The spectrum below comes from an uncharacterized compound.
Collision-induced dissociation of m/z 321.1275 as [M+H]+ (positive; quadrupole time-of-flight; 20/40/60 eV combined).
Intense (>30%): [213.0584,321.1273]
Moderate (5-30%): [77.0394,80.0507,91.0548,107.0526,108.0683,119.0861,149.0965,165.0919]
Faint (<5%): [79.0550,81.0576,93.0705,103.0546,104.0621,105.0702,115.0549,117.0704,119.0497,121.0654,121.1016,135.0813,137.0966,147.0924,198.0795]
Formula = C16H20N2O3S
Smiles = COc1ccc(C(C)C)cc1S(=O)(=O)Nc1ncccc1C
